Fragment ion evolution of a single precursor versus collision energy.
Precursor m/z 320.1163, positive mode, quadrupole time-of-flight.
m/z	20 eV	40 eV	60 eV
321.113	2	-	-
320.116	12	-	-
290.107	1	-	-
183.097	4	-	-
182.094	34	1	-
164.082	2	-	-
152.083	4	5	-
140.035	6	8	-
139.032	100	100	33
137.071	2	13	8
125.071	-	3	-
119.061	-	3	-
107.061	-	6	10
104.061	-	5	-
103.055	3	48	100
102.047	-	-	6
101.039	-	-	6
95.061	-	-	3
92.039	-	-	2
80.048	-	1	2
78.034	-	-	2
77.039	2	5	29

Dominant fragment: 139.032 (C8H8Cl+) at low energy, 103.055 (C8H7+) at high energy.
Ionization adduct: [M+H]+. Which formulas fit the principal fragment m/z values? 139.032 C8H8Cl+, 137.071 C7H9N2O+, 103.055 C8H7+, 77.039 C6H5+. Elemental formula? C16H18ClN3O2. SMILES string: CC(NC(=O)Cn1cc2c(n1)CCOC2)c1ccc(Cl)cc1.
